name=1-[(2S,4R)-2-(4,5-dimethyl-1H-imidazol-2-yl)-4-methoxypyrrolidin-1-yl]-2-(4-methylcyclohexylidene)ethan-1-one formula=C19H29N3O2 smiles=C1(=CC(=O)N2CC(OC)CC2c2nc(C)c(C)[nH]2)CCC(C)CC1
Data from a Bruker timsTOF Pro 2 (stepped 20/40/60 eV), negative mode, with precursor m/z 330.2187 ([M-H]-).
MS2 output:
<p m="133.077" h="11"/>|<p m="135.092" h="87"/>|<p m="145.077" h="9"/>|<p m="152.107" h="3"/>|<p m="160.088" h="2"/>|<p m="162.103" h="66"/>|<p m="194.130" h="28"/>|<p m="298.193" h="100"/>|<p m="330.219" h="36"/>
Ion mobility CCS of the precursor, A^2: 185.9
